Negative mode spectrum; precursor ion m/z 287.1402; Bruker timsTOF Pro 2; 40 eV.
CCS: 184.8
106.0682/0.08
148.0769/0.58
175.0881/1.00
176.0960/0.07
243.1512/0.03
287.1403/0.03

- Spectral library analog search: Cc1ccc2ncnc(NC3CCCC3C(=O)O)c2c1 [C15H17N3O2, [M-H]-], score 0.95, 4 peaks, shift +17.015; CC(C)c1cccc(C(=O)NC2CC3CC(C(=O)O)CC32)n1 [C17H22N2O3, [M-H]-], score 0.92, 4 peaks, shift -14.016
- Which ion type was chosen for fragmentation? [M-H]-
- Formula: C16H20N2O3
- What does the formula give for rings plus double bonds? 8
- Putative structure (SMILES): Cc1cnc(C(=O)NC2CC3CC(C(=O)O)CC32)cc1C
